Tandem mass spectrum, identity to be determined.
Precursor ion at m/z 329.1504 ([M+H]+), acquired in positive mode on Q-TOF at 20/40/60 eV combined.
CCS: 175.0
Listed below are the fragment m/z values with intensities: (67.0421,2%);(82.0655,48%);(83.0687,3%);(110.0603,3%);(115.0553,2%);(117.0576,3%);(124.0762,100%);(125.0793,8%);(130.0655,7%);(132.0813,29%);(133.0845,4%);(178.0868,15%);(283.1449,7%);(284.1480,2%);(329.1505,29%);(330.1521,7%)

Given [M+H]+, one obtains M = 329.1504 - 1.0073 = 328.1431 Da.
Got 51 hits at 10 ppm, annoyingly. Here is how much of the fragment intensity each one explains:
C11H20N8O2S +0.4 ppm, 86%
C15H21FN2O5 -1.0 ppm, 86%
C18H20N2O4 +2.5 ppm, 89%
C13H21ClN6O2 +5.1 ppm, 86%
C11H17FN8O3 +7.2 ppm, 87%
Best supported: C18H20N2O4, mass error +2.5 ppm, RDBE 10.
What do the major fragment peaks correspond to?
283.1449 C17H19N2O2+, loss of formic acid (or H2O + CO) (CH2O2)
178.0868 C10H12NO2+, loss of C8H9NO2
132.0813 C9H10N+, loss of C9H11NO4
124.0762 C7H10NO+, loss of C11H11NO3
82.0655 C5H8N+, loss of C13H13NO4
Hit: 1-[2-(3,5-dimethyl-1,2-oxazol-4-yl)propanoyl]-1,2,3,4-tetrahydroquinoline-4-carboxylic acid, C18H20N2O4, Cc1noc(C)c1C(C)C(=O)N1CCC(C(=O)O)c2ccccc21
